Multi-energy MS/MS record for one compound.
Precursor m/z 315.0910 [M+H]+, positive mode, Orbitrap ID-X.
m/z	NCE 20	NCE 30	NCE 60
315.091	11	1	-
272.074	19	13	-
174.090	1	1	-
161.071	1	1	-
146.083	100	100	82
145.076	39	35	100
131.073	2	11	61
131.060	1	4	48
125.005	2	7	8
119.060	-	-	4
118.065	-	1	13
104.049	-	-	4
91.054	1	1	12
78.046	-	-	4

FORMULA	C15H14N4O2S
SMILES	c1ccccc1S(=O)(=O)Cc1nnnn1-c1ccc(C)cc1
